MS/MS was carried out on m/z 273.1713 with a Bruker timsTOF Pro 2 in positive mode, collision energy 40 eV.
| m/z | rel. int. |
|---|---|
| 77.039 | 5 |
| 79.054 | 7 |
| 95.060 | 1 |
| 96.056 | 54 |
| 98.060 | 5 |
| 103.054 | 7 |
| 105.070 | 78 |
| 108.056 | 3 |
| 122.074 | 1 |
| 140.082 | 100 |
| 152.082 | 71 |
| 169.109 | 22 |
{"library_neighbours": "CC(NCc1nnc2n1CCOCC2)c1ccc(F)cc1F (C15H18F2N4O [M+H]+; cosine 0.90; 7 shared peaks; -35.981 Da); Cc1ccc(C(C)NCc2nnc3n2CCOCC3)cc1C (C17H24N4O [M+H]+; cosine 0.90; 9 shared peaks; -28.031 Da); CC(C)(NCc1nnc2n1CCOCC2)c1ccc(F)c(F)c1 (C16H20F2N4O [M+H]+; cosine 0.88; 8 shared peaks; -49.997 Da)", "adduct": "[M+H]+", "candidate_formulas": "C15H20N4O (+1.1 ppm), C15H28S2 (+2.9 ppm), C14H25ClN2O (-5.6 ppm), C10H20F4N4 (+5.9 ppm); 10 CHNOPSFCl formulas within 10 ppm", "formula": "C15H20N4O", "diagnostic_ions": "77.039 = phenyl", "smiles": "CC(NCc1nnc2n1CCOCC2)c1ccccc1"}
